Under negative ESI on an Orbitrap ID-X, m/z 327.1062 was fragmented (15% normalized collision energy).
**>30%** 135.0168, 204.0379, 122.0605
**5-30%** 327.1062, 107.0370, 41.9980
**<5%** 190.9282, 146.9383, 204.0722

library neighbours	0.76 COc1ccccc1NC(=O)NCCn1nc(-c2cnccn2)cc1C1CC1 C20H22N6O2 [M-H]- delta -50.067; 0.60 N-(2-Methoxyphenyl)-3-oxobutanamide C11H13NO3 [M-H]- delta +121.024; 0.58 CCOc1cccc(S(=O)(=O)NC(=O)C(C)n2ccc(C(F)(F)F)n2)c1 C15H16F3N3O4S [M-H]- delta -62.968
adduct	[M-H]-
formula	C14H15F3N4O2
fragments	122.0605 C7H8NO-, 41.9980 CNO-
groups	methoxy, urea, benzene ring, pyrazole, trifluoromethyl
smiles	c1(OC)cccc(NC(=O)NCCn2ccc(C(F)(F)F)n2)c1
